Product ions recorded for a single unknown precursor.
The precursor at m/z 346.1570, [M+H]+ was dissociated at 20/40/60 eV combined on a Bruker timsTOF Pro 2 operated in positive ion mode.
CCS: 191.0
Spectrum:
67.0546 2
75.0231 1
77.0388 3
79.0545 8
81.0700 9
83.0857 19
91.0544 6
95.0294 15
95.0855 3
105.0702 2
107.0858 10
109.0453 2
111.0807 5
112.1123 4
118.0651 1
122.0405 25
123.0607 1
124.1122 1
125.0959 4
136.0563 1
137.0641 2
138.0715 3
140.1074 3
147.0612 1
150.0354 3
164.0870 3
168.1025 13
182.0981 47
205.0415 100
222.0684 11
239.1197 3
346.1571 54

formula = C18H20FN3O3
name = 1-(4-fluorophenyl)-4-hydroxy-N-{7-methyl-6-oxaspiro[3.4]octan-2-yl}-1H-pyrazole-3-carboxamide
smiles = CC1CC2(CO1)CC(NC(=O)c1nn(-c3ccc(F)cc3)cc1O)C2
